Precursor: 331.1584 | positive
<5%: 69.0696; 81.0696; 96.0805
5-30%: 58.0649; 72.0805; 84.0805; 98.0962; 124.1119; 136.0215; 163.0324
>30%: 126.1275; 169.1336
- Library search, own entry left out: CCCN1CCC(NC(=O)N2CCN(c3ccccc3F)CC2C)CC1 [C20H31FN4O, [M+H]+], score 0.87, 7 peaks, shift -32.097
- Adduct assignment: [M+H]+
- Mass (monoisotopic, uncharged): 330.1514
- So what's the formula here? C17H22N4OS
- Write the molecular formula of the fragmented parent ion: C17H23N4OS+
- Mass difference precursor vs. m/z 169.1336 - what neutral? C8H6N2S
- What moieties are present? amide; tertiary amine; benzene ring; piperidine
- Structure, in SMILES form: CCN1CCC(CNC(=O)c2nc(-c3ccccc3)ns2)CC1
- MS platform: Orbitrap ID-X
- Collision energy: NCE 60
